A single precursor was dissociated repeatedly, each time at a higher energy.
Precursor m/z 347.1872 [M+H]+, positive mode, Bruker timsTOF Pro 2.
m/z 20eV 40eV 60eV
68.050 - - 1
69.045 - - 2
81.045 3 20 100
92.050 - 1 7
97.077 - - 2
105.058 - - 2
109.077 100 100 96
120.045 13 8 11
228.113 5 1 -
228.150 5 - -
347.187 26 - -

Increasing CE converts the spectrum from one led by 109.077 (C6H9N2+) to one led by 81.045 (C4H5N2+).
Peak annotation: 120.045 C7H6NO+, 109.077 C6H9N2+, 81.045 C4H5N2+
Provide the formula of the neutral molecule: C21H22N4O
Inferred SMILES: CCn1ccnc1CNc1ccc(C(=O)N2CCc3ccccc32)cc1
